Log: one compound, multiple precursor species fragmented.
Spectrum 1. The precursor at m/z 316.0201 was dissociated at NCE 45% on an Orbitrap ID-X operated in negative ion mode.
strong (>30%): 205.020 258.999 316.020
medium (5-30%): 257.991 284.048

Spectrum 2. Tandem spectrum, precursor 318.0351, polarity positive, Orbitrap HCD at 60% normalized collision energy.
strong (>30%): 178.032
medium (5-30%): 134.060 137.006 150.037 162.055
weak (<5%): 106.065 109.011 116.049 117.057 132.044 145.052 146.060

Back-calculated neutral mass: 317.0274 from 316.0201 as [M-H]-, 317.0278 from 318.0351 as [M+H]+.
FORMULA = C16H12ClNO2S
FRAGMENTS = from the [M-H]- precursor, 205.020 C10H7NO2S-
SMILES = Cn1c(=O)c(Sc2ccc(Cl)cc2)c(O)c2ccccc21
